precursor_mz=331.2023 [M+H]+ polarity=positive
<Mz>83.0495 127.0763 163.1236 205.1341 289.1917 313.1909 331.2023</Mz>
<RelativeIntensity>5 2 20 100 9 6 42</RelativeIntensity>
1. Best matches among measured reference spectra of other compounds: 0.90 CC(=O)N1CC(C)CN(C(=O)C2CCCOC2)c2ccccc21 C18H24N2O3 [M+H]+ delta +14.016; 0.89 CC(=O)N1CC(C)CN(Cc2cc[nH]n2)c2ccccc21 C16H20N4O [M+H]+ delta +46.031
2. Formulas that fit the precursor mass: C19H26N2O3 (+2.1 ppm), C9H27FN8O2S (-3.5 ppm), C14H26F4N2O2 (+6.0 ppm), C12H23FN8O2 (+6.7 ppm); 25 CHNOPSFCl formulas within 10 ppm
3. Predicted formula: C19H26N2O3
4. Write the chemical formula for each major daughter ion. 313.1909 C19H25N2O2+; 289.1917 C17H25N2O2+; 205.1341 C12H17N2O+; 163.1236 C10H15N2+; 83.0495 C5H7O+
5. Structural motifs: amide, benzene ring
6. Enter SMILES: CC(=O)N1CC(C)CN(C(=O)CC2CCOCC2)c2ccccc21
7. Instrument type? Bruker timsTOF Pro 2
8. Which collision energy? 20 eV
9. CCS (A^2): 174.8
